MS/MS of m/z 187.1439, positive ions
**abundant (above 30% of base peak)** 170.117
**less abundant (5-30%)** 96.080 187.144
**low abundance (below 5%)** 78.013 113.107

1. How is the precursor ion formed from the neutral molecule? [M+H]+
2. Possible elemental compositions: C9H18N2O2 (-1.1 ppm)
3. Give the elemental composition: C9H18N2O2
4. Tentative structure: COC(=O)CCN1CCCC(N)C1
5. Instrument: Orbitrap ID-X
6. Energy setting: NCE 20
